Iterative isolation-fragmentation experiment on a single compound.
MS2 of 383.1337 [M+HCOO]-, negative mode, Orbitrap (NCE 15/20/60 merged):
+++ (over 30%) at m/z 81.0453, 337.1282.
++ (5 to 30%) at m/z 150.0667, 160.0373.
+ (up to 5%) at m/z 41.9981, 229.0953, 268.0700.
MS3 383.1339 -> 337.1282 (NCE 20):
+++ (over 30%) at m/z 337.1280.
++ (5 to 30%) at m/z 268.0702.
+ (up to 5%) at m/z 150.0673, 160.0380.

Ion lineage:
C17H18F3N4O3- -(CH2O2)-> C16H16F3N4O-
FORMULA: C16H17F3N4O
SMILES: Cc1ncc(C(=O)N2CCN(c3cccc(C(F)(F)F)c3)CC2)[nH]1
